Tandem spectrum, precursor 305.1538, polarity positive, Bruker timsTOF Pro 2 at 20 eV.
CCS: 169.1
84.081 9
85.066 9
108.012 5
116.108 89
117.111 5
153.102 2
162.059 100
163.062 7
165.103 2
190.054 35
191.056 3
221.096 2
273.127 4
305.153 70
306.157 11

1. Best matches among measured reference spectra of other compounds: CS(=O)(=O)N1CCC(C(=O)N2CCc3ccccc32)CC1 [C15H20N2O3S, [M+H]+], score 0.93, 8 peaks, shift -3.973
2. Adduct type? [M+H]+
3. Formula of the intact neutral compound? C13H24N2O4S
4. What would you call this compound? 1-methanesulfonyl-N-methyl-N-[(1s,3s)-3-methoxycyclobutyl]piperidine-4-carboxamide
5. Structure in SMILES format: COC1CC(N(C)C(=O)C2CCN(S(C)(=O)=O)CC2)C1
